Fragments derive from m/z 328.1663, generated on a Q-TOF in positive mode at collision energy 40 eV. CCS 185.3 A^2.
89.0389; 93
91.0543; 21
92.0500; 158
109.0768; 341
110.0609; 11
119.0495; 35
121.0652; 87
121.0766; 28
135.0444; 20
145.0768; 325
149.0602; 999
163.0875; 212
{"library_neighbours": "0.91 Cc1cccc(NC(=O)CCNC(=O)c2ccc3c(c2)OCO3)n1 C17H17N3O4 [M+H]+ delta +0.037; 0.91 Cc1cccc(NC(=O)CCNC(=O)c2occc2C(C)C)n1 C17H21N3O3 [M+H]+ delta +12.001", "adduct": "[M+H]+", "formula": "C18H21N3O3", "fragments": "149.0602 C9H9O2+; 145.0768 C9H9N2+; 109.0768 C6H9N2+", "groups": "amide, methoxy, benzene ring, pyridine", "smiles": "COCc1cccc(C(=O)NCCC(=O)Nc2ccc(C)cn2)c1", "name": "3-{[3-(methoxymethyl)phenyl]formamido}-N-(5-methylpyridin-2-yl)propanamide"}
